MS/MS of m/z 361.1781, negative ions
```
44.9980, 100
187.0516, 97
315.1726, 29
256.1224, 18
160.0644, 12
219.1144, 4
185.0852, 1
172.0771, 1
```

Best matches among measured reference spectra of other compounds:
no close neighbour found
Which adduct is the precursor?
[M+HCOO]-
What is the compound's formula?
C18H24N2O3
Substructure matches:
amide; lactam; methoxy; benzene ring
Name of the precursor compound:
N-[1-(2-METHOXYETHYL)-2-OXO-1,2,3,4-TETRAHYDROQUINOLIN-6-YL]CYCLOPENTANECARBOXAMIDE
Putative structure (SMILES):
O=C1CCc2cc(NC(=O)C3CCCC3)ccc2N1CCOC
Instrument:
Orbitrap ID-X
Which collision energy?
NCE 60%
